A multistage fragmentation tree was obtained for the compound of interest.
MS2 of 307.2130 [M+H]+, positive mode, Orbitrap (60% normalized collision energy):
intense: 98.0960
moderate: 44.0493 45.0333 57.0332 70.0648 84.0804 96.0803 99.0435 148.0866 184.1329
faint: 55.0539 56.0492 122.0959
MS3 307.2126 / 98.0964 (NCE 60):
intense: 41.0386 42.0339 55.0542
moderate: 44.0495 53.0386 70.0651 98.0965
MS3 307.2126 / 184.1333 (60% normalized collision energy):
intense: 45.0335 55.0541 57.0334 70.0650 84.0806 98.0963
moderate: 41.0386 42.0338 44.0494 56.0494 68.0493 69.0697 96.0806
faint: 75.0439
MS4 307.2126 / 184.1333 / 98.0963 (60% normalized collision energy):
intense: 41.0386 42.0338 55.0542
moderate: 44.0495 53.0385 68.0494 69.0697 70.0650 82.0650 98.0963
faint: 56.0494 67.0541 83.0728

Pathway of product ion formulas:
C16H27N4O2+, minus C10H15N3O2 gives C6H12N+
C16H27N4O2+, minus C6H9N3 gives C10H18NO2+, minus C4H6O2 gives C6H12N+
1. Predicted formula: C16H26N4O2
2. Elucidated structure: Cc1cnc(N(C)C2CCCN(CC3COCCO3)C2)nc1
